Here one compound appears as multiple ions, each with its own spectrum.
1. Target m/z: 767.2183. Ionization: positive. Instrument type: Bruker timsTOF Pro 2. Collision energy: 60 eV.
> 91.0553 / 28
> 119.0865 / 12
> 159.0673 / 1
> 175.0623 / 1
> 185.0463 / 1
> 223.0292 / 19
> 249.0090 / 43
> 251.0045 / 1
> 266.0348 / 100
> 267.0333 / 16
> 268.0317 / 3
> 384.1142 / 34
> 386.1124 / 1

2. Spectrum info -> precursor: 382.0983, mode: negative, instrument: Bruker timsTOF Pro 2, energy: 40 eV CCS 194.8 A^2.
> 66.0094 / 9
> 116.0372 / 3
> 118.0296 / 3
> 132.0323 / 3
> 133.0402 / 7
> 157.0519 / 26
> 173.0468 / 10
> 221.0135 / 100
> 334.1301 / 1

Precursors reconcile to 383.1055 from 767.2183 as [2M+H]+; 383.1056 from 382.0983 as [M-H]-.
Elemental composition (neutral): C18H17N5O3S
Major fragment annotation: from the [M-H]- precursor, 221.0135 C8H5N4O2S-; 157.0519 C8H5N4-; 66.0094 C2N3-
Structure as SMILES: CC(CNC(=O)c1nc2n(n1)-c1ccccc1S(=O)(=O)N2)c1ccccc1
